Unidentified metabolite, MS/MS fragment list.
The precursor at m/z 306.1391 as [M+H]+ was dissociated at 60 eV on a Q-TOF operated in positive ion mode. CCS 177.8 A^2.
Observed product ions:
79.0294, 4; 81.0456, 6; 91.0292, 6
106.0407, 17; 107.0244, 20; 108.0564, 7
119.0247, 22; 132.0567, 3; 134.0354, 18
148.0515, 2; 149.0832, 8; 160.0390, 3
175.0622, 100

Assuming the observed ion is [M+H]+, M is 306.1391 - 1.0073 = 305.1318 Da.
Neutral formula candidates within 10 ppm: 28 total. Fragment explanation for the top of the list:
C14H19N5OS +2.6 ppm, 100%
C16H20ClN3O +7.6 ppm, 100%
C11H15N9O2 -10.0 ppm, 100%
C14H19N5OS and C11H15N9O2 tie on the fragments. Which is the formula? C14H19N5OS (+2.6 ppm, RDBE 8).
MS2 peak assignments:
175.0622 C8H7N4O+, loss of C6H13NS
149.0832 C7H9N4+, loss of C7H11NOS
81.0456 C4H5N2+, loss of C10H15N3OS
79.0294 C4H3N2+, loss of C10H17N3OS
In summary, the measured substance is Cc1nc2ccc(NC(=O)NCC3(C)CCCS3)cn2n1, of composition C14H19N5OS.
